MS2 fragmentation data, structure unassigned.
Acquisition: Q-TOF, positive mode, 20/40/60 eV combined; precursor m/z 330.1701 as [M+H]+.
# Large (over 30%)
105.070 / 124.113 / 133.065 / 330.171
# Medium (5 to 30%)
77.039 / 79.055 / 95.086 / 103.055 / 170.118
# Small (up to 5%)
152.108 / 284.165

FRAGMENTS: 170.118 C9H16NO2+; 133.065 C9H9O+; 124.113 C8H14N+; 105.070 C8H9+; 103.055 C8H7+; 95.086 C7H11+; 79.055 C6H7+; 77.039 C6H5+
FORMULA: C19H23NO4
RDBE: 9
SMILES: O=C(C1CCOc2ccccc21)N1CC2CCCCC2(C(=O)O)C1
